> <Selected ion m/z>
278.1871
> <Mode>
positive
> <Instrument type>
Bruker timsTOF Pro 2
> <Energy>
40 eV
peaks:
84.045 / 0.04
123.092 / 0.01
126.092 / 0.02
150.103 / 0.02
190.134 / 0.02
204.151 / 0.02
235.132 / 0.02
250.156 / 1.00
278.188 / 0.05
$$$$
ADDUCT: [M+H]+
FORMULA: C15H23N3O2
GROUPS: ester, piperidine, pyrimidine
SMILES: CCOC(=O)C1CCCN(c2cc(C)nc(CC)n2)C1
NAME: ethyl 1-(2-ethyl-6-methylpyrimidin-4-yl)piperidine-3-carboxylate
